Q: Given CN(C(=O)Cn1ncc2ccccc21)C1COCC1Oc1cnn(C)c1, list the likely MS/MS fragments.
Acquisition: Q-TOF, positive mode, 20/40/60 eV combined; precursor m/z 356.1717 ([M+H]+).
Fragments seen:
M/Z	INTENSITY
77.0392	0.14
84.0812	0.03
103.0549	0.19
104.0510	0.13
112.0761	0.05
113.0841	0.02
131.0609	1.00
167.0820	0.04
198.1241	0.03
210.1240	0.14
242.1297	0.06
356.1725	0.82
CCS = 178.1
